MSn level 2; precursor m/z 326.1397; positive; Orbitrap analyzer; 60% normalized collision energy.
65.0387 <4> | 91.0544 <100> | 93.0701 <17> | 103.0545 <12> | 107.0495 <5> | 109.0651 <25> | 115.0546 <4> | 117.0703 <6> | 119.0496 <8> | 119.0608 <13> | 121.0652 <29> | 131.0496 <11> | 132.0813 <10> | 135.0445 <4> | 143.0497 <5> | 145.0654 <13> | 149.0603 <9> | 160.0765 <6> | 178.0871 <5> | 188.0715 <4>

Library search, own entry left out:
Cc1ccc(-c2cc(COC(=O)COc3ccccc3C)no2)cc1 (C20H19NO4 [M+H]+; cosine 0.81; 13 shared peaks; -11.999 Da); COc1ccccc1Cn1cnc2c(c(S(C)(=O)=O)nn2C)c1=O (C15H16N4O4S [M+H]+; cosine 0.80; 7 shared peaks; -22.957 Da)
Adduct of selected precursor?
[M+H-H2O]+
State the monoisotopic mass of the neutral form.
343.1420
Formula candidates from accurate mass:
C11H23ClFN5O4 (+2.1 ppm), C9H22FN7O4S (-2.4 ppm), C19H21NO5 (+3.0 ppm); 25 CHNOPSFCl formulas within 5 ppm
Candidate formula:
C19H21NO5
Calc. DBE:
10
Please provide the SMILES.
Cc1ccccc1OCC(=O)NCC(C)(O)c1ccc2c(c1)OCO2
